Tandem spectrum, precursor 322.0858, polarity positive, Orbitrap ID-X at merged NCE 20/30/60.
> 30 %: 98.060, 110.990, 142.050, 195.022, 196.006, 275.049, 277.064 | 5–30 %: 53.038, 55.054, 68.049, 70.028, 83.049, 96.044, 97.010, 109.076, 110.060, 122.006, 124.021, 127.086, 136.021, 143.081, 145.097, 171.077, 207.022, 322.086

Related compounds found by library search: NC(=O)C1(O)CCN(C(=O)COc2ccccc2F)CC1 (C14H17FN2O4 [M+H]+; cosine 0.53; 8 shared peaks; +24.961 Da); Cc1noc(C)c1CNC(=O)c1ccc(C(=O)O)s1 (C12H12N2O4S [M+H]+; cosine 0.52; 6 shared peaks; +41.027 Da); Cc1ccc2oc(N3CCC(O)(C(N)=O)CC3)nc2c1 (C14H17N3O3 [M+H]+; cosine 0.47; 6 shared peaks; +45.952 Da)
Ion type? [M+H]+
Candidate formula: C14H15N3O4S
What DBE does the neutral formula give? 9
Tentative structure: NC(=O)C1(O)CCN(C(=O)c2cc(-c3cccs3)on2)CC1
